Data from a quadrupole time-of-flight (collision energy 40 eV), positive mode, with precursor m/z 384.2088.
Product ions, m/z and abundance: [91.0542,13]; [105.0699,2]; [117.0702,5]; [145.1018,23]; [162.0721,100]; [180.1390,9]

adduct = [M+H]+
formula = C22H26FN3O2
smiles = CC(CO)(CNC(=O)NCCc1c[nH]c2ccc(F)cc12)Cc1ccccc1
